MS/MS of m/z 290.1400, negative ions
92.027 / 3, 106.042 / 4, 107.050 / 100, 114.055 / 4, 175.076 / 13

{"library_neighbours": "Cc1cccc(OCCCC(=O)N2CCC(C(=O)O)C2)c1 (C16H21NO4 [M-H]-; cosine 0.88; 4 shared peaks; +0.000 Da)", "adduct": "[M-H]-", "neutral_mass": "291.1471", "formula": "C16H21NO4", "fragments": "175.076 C11H11O2-; 107.050 C7H7O-; 106.042 C7H6O-", "rdbe": "7", "smiles": "CCC(Oc1cccc(C)c1)C(=O)N1CCCC1C(=O)O", "instrument": "Bruker timsTOF Pro 2", "collision_energy": "40 eV", "ccs": "247.1"}
